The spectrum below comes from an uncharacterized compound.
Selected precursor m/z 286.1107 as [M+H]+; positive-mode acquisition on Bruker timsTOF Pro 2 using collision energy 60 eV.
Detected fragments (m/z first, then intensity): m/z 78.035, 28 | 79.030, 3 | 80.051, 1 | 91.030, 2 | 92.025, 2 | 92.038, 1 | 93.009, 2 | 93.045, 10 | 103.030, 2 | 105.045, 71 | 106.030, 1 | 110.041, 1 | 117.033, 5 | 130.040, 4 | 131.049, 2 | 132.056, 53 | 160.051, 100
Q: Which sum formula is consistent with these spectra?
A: C14H12FN5O
Q: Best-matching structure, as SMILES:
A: Cc1ccn2ncc(C(=O)NCc3ccc(F)cn3)c2n1
